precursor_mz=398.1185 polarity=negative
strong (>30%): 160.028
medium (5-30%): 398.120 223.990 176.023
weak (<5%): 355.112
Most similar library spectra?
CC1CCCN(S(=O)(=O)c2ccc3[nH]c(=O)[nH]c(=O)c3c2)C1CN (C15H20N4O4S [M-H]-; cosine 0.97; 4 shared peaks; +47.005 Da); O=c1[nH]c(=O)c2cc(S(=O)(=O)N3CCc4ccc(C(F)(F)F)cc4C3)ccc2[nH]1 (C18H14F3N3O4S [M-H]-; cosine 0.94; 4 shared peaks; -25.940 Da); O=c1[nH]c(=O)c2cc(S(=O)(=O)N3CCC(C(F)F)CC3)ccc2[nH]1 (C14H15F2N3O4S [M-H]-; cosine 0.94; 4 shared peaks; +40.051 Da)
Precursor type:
[M-H]-
Give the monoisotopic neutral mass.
399.1253
Which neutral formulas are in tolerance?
C20H21N3O4S (+1.3 ppm), C10H19F2N9O4S (+2.3 ppm), C25H21NO2S (-8.8 ppm); 146 CHNOPSFCl formulas within 10 ppm
Assigned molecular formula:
C20H21N3O4S
Looking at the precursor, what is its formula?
C20H20N3O4S-
Peak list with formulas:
160.028 C8H4N2O2-
Molecular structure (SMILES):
C1CCC(c2ccc(C)cc2)N(S(=O)(=O)c2ccc3[nH]c(=O)[nH]c(=O)c3c2)C1
Compound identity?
6-{[2-(4-methylphenyl)piperidin-1-yl]sulfonyl}-1,2,3,4-tetrahydroquinazoline-2,4-dione
Instrument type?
Bruker timsTOF Pro 2
Collision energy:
40 eV
Collision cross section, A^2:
194.0
